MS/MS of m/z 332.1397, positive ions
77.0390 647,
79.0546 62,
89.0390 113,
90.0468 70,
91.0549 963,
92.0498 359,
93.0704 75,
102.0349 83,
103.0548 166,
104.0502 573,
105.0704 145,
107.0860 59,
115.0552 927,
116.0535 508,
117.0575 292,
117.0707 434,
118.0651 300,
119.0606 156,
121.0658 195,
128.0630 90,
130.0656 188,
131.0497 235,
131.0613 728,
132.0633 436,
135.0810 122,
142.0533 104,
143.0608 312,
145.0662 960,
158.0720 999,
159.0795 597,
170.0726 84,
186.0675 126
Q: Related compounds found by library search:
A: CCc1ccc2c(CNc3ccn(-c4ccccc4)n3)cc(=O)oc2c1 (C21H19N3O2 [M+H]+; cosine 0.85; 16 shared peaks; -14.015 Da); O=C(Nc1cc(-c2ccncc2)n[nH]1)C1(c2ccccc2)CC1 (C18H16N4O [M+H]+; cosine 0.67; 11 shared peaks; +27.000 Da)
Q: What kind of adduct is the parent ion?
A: [M+H]+
Q: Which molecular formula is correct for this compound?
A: C20H17N3O2
Q: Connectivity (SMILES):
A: Cc1ccc2c(CNc3ccn(-c4ccccc4)n3)cc(=O)oc2c1
Q: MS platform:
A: Bruker timsTOF Pro 2
Q: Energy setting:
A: 60 eV
Q: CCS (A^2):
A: 178.6
